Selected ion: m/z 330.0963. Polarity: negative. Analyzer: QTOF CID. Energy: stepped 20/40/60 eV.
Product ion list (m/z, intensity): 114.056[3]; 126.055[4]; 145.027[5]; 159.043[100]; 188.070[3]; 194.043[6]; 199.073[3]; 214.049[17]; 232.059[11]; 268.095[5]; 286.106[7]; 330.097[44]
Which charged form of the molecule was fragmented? [M-H]-
Suggest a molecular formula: C15H16F3NO4
Molecular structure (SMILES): O=C(O)CN(Cc1ccc(C(F)(F)F)cc1)C(=O)C1CCOC1
